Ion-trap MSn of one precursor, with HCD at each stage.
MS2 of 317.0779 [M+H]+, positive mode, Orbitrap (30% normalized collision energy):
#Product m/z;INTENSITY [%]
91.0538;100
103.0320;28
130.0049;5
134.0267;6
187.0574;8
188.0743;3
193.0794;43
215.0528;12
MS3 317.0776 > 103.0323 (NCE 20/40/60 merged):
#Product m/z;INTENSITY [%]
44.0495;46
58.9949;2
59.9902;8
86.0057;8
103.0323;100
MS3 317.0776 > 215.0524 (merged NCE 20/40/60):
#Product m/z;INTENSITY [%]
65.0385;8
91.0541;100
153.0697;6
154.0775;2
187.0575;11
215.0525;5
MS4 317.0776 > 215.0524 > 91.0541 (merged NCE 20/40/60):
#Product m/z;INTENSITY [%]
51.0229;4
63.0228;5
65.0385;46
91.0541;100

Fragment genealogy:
C16H17N2OS2+ -(C13H10OS)-> C3H7N2S+
FORMULA	C16H16N2OS2
SMILES	O=C(Cc1cccs1)N1CCN=C1SCc1ccccc1
